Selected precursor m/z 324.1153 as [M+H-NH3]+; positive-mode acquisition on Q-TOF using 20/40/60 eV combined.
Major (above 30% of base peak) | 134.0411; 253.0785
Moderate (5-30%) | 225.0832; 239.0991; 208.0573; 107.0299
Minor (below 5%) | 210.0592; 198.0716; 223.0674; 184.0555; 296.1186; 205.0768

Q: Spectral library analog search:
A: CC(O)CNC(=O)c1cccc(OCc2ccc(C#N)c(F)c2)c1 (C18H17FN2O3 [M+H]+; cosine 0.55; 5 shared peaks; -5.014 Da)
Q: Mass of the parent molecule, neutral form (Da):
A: 340.1336
Q: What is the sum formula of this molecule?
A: C18H17FN4O2
Q: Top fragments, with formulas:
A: 253.0785 C15H10FN2O+, 239.0991 C15H12FN2+, 225.0832 C14H10FN2+, 208.0573 C14H7FN+, 134.0411 C8H5FN+, 107.0299 C7H4F+
Q: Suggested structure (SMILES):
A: CN(CC(N)=O)C(=O)c1cccc(NCc2ccc(F)c(C#N)c2)c1
